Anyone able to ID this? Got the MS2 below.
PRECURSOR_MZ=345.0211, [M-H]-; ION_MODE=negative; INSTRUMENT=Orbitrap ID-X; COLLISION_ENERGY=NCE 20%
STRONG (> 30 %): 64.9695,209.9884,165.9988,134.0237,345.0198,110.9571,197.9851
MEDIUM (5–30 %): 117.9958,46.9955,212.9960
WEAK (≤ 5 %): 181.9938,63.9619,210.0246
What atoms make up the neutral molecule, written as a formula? C12H14N2O6S2. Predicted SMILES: CSCCC(NS(=O)(=O)c1ccc2[nH]c(=O)oc2c1)C(=O)O.
